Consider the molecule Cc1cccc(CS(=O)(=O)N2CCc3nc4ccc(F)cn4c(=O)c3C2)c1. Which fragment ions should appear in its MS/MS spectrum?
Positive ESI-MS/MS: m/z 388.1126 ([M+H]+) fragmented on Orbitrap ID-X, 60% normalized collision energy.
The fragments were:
Mass       RA         label
--------------------------------
191.061    1.00       C10H8FN2O+
105.069    0.71       C8H9+
149.050    0.28       C8H6FN2+
164.074    0.26
218.072    0.18       C11H9FN3O+
192.069    0.15
163.066    0.14       C9H8FN2+
190.053    0.10
137.050    0.09       C7H6FN2+
190.077    0.07       C10H9FN3+
162.058    0.07
55.018     0.06
114.034    0.04
79.054     0.03       C6H7+
176.062    0.03       C9H7FN3+
175.066    0.02       C10H8FN2+
